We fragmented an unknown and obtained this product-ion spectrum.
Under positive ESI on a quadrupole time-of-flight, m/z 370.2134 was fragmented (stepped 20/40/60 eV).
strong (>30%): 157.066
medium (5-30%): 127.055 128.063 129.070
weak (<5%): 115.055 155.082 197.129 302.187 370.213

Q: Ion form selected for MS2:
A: [M+H]+
Q: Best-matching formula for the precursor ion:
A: C21H28N3O3+
Q: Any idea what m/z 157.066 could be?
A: C11H9O+
Q: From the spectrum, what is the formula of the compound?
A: C21H27N3O3
Q: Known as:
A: N-[(furan-2-yl)(phenyl)methyl]-3-methyl-4-(morpholin-4-yl)pyrrolidine-1-carboxamide
Q: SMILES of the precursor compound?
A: CC1CN(C(=O)NC(c2ccccc2)c2ccco2)CC1N1CCOCC1
